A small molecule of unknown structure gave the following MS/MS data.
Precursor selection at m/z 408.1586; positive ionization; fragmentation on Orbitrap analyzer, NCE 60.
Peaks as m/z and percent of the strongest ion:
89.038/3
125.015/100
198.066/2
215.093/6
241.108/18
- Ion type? [M+H]+
- Suggest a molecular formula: C22H22ClN5O
- Substructures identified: tertiary amine, aniline nitrogen, benzene ring, pyridine, piperazine, furan, pyrimidine
- Propose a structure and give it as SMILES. Cc1cc(C)c2c(n1)oc1c(N3CCN(Cc4ccc(Cl)cc4)CC3)ncnc12
